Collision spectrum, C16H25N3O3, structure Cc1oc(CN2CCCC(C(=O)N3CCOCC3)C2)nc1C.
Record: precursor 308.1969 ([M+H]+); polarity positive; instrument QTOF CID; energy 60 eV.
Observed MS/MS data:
over 30%: 96.0814 [C6H10N+] 98.0973 [C6H12N+] 100.0765 [C5H10NO+] 110.0608 [C6H8NO+] 168.1025 [C9H14NO2+]
5 to 30%: 70.0291 [C3H4NO+] 70.0655 [C4H8N+] 81.0335 [C5H5O+] 88.0762 [C4H10NO+] 114.0557 [C5H8NO2+] 140.1071 [C8H14NO+] 211.1451 [C11H19N2O2+]
